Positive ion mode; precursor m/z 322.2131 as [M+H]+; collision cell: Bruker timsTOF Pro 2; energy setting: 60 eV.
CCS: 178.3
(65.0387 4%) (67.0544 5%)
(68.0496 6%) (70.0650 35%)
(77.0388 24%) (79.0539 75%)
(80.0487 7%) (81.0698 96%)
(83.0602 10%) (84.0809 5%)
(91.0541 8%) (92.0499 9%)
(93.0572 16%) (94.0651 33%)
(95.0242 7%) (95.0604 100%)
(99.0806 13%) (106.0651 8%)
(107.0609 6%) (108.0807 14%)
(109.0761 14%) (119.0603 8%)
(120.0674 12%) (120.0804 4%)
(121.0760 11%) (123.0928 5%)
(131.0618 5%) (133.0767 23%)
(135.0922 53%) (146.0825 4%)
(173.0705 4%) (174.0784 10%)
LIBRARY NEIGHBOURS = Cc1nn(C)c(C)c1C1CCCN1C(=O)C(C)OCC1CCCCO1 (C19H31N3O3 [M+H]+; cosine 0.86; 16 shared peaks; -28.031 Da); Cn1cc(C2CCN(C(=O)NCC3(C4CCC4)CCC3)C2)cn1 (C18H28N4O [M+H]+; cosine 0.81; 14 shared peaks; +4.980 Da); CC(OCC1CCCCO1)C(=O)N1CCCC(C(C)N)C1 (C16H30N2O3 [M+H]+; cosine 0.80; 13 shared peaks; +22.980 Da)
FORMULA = C17H27N3O3
NAME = 1-[2-(1-methyl-1H-pyrazol-4-yl)pyrrolidin-1-yl]-2-[(oxan-2-yl)methoxy]propan-1-one
SMILES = CC(OCC1CCCCO1)C(=O)N1CCCC1c1cnn(C)c1
